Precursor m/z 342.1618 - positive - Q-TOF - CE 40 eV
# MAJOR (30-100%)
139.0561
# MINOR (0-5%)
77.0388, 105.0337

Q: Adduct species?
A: [M+H]+
Q: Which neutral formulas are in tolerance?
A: C19H20FN3O2 (+1.7 ppm), C22H19N3O (+5.0 ppm), C11H25ClFN7S (-5.7 ppm), C14H23N5O3S (+6.9 ppm); 44 CHNOPSFCl formulas within 10 ppm
Q: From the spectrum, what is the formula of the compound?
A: C19H20FN3O2
Q: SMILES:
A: CCN(Cc1ccc(OC)c(F)c1)Cc1cc(=O)n2ccccc2n1
